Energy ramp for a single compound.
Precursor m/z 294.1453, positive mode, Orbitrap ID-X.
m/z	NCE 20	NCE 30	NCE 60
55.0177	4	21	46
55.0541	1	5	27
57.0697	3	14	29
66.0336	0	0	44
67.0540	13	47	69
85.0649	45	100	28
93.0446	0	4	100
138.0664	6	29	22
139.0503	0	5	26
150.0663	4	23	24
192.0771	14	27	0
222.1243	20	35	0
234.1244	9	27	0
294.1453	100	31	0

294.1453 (C14H20N3O4+) dominates at low energy and 93.0446 (C5H5N2+) at high energy.
Q: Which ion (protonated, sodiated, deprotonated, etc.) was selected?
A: [M+H]+
Q: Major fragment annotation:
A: 234.1244 C12H16N3O2+; 222.1243 C11H16N3O2+; 192.0771 C9H10N3O2+; 150.0663 C7H8N3O+; 138.0664 C6H8N3O+; 93.0446 C5H5N2+; 85.0649 C5H9O+; 67.0540 C5H7+
Q: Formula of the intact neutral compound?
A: C14H19N3O4
Q: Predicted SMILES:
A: Cc1cc(C(=O)N(CCC(=O)O)CC2CCCO2)ncn1
